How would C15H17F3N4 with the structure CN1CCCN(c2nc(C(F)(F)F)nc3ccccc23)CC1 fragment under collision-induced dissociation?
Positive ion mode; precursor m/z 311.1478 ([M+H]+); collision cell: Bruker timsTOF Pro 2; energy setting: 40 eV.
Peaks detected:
Major: m/z 226.0593, 254.0904
Moderate: m/z 72.0809, 78.0151, 197.0330, 206.0530, 234.0840, 240.0750
Minor: m/z 70.0652, 106.0463, 214.0707
CCS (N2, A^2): 163.0
